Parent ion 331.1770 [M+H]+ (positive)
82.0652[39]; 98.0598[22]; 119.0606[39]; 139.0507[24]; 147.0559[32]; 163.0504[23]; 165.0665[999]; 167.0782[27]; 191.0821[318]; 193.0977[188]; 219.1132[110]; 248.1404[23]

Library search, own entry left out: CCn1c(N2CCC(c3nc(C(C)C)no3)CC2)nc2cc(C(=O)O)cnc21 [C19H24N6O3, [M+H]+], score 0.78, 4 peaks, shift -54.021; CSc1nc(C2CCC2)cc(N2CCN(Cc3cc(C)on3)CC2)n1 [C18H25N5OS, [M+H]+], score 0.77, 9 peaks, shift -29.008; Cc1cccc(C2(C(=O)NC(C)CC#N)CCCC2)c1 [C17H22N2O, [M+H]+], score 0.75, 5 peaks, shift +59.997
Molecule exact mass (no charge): 330.1692
Formula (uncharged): C17H22N4O3
Main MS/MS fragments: 219.1132 C12H15N2O2+, 193.0977 C10H13N2O2+, 191.0821 C10H11N2O2+, 165.0665 C8H9N2O2+, 119.0606 C7H7N2+
Elucidated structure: CCOC(=O)c1ccc(N2CCN(Cc3cc(C)on3)CC2)nc1
MS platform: Bruker timsTOF Pro 2
Energy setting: 40 eV
Collision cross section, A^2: 181.3
